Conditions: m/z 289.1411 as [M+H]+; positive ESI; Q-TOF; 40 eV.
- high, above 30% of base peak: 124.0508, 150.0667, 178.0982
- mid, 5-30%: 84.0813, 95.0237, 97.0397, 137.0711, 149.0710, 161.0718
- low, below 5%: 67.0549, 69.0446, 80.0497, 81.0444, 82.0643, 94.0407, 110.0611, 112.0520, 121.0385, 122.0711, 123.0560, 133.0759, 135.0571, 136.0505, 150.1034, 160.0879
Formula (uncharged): C13H16N6O2. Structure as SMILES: O=C(NC1CCCN(c2ncc[nH]c2=O)C1)c1cc[nH]n1. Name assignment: N-[1-(3-oxo-3,4-dihydropyrazin-2-yl)piperidin-3-yl]-1H-pyrazole-3-carboxamide.
